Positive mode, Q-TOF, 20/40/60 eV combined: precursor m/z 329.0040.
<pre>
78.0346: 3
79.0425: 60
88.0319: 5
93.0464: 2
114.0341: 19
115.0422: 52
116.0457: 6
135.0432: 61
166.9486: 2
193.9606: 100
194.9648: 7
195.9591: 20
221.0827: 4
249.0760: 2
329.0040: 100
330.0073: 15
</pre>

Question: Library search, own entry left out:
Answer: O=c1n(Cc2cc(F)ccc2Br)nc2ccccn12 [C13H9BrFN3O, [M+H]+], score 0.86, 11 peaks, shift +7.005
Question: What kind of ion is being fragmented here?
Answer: [M+H]+
Question: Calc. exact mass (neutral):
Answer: 327.9960
Question: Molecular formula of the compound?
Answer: C14H9BrN4O
Question: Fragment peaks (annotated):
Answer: 193.9606 C8H5BrN+, 135.0432 C6H5N3O+, 115.0422 C8H5N+
Question: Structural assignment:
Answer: N#Cc1ccc(Br)c(Cn2nc3ccccn3c2=O)c1
